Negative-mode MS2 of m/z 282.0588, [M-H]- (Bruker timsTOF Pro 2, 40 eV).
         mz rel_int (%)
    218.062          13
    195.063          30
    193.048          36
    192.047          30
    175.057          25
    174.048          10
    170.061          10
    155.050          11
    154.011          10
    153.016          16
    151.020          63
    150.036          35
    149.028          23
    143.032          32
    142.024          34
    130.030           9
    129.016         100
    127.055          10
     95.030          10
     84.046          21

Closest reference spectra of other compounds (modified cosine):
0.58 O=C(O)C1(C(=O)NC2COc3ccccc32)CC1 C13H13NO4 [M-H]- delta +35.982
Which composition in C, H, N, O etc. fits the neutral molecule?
C13H11F2NO4
Best-matching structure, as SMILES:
c12cc(F)cc(F)c1C(NC(=O)C1(C(=O)O)CC1)CO2
Chemical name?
1-[(4,6-difluoro-2,3-dihydro-1-benzofuran-3-yl)carbamoyl]cyclopropane-1-carboxylic acid
